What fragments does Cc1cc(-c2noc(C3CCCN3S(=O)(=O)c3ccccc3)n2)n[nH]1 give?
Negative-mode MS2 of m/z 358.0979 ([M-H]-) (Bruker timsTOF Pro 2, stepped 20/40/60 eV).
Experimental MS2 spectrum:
- 120.043  73
- 121.053  1000 <C5H5N4->
- 141.002  79 <C6H5O2S->
